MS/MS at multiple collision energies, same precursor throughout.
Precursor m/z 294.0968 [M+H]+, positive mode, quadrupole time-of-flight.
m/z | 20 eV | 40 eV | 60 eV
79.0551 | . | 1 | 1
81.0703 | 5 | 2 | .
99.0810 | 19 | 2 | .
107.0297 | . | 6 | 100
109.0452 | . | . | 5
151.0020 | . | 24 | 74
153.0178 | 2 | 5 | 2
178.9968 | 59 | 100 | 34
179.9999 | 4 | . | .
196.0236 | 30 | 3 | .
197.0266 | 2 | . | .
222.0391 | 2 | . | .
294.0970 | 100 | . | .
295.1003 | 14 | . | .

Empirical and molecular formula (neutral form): C15H16FNO2S
Structure, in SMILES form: CC(NC(=O)c1cc2c(F)cccc2s1)C1CCCO1
